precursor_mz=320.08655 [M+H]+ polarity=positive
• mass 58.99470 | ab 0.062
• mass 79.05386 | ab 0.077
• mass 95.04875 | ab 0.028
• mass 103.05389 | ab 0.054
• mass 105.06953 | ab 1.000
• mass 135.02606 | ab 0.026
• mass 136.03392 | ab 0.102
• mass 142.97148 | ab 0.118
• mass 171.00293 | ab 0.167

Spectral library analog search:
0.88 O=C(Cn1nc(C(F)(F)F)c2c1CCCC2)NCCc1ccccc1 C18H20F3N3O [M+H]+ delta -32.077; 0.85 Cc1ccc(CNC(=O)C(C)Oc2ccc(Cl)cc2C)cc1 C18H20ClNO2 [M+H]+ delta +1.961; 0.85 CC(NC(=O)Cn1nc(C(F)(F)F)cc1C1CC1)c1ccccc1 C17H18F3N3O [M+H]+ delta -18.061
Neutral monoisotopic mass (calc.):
319.0798
Provide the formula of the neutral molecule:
C17H18ClNOS
Assign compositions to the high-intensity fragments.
171.00293 C8H8ClS+; 142.97148 C6H4ClS+; 136.03392 C8H8S+; 105.06953 C8H9+; 103.05389 C8H7+; 79.05386 C6H7+; 58.99470 C2H3S+
Propose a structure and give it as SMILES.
CC(Sc1ccc(Cl)cc1)C(=O)NC(C)c1ccccc1
MS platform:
Orbitrap ID-X
Energy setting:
60% (normalized)
